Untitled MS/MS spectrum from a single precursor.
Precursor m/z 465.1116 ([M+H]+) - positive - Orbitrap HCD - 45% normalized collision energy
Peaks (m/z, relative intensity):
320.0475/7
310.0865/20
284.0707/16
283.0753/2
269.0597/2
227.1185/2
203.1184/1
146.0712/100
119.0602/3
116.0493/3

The [M+H]+ assignment implies a neutral mass of 465.1116 - 1.0073 = 464.1043 Da.
5 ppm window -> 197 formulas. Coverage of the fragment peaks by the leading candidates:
C22H14F2N6O4 -0.3 ppm, 100%
C16H16N8O9 +0.6 ppm, 100%
C22H18Cl2N8 +2.5 ppm, 100%
While C22H18Cl2N8 and C16H16N8O9 explain an equal share of the peaks, the assignment goes to C22H18Cl2N8 (+2.5 ppm, RDBE 17).
So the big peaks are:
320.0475 C14H12Cl2N5+, loss of C8H7N3
146.0712 C8H8N3+, loss of C14H11Cl2N5
Bond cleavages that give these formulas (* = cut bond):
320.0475 *Nc1ncc(-c2ncc(C)[nH]2)c(-c2ccc(Cl)cc2Cl)n1
146.0712 *CCNc1ccc(C#N)cn1
What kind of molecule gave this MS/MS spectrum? Diazines / Pyrimidines and pyrimidine derivatives
Hence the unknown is Cc1cnc(-c2cnc(NCCNc3ccc(C#N)cn3)nc2-c2ccc(Cl)cc2Cl)[nH]1, corresponding to C22H18Cl2N8.
